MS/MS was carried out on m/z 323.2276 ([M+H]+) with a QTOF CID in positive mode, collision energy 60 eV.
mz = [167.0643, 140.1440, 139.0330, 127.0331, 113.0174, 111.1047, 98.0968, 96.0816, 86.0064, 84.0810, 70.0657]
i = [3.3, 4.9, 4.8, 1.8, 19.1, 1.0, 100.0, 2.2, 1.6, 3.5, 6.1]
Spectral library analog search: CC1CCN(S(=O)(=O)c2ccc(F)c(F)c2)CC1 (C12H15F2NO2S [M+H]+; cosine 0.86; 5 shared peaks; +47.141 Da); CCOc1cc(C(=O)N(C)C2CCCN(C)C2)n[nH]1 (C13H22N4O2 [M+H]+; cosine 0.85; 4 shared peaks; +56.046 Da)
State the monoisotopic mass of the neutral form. 322.2191
Q: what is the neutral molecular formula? C17H30N4S
Which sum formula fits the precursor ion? C17H31N4S+
Which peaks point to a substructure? 84.0810 = tetrahydropyridinium (piperidine type)
Structure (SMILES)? N1(C)CCCCC1CC(C)NC1CCN(c2nccs2)CC1
